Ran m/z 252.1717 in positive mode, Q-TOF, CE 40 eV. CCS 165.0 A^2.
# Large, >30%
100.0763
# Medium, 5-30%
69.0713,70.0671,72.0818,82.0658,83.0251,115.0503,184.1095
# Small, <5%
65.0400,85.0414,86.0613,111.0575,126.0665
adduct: [M+H]+
formula: C13H21N3O2
smiles: CC(C)=CCN1CC(C)OC(c2nc(C)no2)C1
